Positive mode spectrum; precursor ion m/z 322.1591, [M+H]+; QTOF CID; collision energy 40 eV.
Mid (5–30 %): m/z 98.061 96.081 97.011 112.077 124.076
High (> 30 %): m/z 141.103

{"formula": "C16H23N3O2S", "smiles": "NC(=O)C1CCN(CC(=O)N(Cc2ccsc2)C2CC2)CC1"}
